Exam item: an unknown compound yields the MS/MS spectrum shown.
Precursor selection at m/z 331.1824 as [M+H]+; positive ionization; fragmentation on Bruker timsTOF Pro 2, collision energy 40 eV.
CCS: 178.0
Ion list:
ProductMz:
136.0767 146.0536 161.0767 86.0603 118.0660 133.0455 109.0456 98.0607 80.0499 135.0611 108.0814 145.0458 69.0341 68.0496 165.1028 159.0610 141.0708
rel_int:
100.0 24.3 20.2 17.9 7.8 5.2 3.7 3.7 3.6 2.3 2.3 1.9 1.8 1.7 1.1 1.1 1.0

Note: [M+H]+ assumed; M = 331.1824 - 1.0073 = 330.1751 Da.
Candidate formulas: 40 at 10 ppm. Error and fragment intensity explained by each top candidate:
C16H24F2N2O3 -1.1 ppm, 73%
C19H23FN2O2 +2.3 ppm, 100%
C12H20F2N8O +7.0 ppm, 98%
C16H27FN2O2S -7.9 ppm, 73%
Going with C19H23FN2O2 here - most fragments fit it, +2.3 ppm off, RDBE 9.
Assigned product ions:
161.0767 C11H10F+, loss of C8H14N2O2
146.0536 C10H7F+, loss of C9H17N2O2
133.0455 C9H6F+, loss of C10H18N2O2
109.0456 C7H6F+, loss of C12H18N2O2; fluorobenzyl
86.0603 C4H8NO+, loss of C15H16FNO
Matched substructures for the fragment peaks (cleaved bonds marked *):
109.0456 *C(*)c1ccc(F)cc1
Taken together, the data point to c1cccn1CCCC(=O)NCC1CCOC1c1ccc(F)cc1 (C19H23FN2O2).
